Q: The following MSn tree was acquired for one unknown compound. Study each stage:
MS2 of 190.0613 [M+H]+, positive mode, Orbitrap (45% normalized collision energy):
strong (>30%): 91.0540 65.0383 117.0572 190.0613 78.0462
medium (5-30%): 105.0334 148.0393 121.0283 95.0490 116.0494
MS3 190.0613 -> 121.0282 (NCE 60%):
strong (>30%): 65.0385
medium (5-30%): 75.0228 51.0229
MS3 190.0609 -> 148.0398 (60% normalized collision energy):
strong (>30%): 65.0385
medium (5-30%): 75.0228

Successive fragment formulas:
C9H8N3O2+ -(C2H3N3)-> C7H5O2+
C9H8N3O2+ -(CH2N2)-> C8H6NO2+
formula	C9H7N3O2
smiles	O=C(O)c1cccc(-n2ccnn2)c1
name	3-(1H-1,2,3-triazol-1-yl)benzoic acid
